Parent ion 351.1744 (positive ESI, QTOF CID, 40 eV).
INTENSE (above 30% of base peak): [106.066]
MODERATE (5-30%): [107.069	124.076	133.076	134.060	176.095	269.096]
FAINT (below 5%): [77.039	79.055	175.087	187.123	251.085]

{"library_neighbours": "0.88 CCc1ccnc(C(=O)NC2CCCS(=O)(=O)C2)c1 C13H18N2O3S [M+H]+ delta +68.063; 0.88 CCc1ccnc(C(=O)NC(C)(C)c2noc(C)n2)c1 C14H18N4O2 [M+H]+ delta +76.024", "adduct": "[M+H]+", "neutral_mass": "350.1664", "formula": "C18H26N2O3S", "precursor_ion": "C18H27N2O3S+", "groups": "amide, sulfone, pyridine", "smiles": "CCc1ccnc(C(=O)N(C2CCCCC2)C2CCS(=O)(=O)C2)c1"}
